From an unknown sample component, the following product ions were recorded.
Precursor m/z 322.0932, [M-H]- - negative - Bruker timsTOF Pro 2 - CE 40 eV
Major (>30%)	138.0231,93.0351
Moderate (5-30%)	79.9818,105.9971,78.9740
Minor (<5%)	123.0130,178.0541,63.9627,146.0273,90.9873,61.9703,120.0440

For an [M-H]- ion, the uncharged species has mass 322.0932 + 1.0073 = 323.1005 Da.
The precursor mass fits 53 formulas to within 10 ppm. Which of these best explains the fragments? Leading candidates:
C13H19F2NO4S +0.6 ppm, 100%
C10H14N9O2P -1.0 ppm, 98%
C16H18FNO3S +4.1 ppm, 100%
C13H22FNO3S2 -6.3 ppm, 100%
C10H19FN5O2PS +7.3 ppm, 100%
Candidates C13H19F2NO4S and C16H18FNO3S explain the spectrum equally; C13H19F2NO4S is correct (+0.6 ppm, RDBE 4).
Proposed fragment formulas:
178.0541 C6H12NO3S-, loss of C7H6F2O
138.0231 C3H8NO3S-, loss of C10H10F2O
123.0130 C3H7O3S-, loss of C10H11F2NO
105.9971 C2H4NO2S-, loss of C11H14F2O2
93.0351 C6H5O-, loss of C7H13F2NO3S
79.9818 H2NO2S-, loss of C13H16F2O2
78.9740 HNO2S-, loss of C13H17F2O2
The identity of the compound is CCC(NS(=O)(=O)CCOC)c1ccccc1OC(F)F, formula C13H19F2NO4S.
